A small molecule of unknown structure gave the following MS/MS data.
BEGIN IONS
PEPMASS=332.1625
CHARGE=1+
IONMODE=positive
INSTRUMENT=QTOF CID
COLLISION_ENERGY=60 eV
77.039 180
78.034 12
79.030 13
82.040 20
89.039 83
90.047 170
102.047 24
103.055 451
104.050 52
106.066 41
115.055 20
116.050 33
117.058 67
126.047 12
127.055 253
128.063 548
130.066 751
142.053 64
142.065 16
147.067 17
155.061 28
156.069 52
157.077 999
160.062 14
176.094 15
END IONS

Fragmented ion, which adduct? [M+H]+
Calculated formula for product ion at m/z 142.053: C9H6N2+
Key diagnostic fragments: 77.039 = phenyl
Molecular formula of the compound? C18H17N7
Functional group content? benzene ring; pyrazole
Inferred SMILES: c1cnn(-c2ccc(CNc3ccc4nnc(C5CC5)n4n3)cc2)c1
